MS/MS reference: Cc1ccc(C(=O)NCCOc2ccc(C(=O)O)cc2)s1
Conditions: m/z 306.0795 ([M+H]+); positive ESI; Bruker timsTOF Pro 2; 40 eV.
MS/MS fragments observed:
short (≤ 5 %): 97.011
medium (5–30 %): 121.029	168.048
tall (> 30 %): 125.006
CCS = 174.4
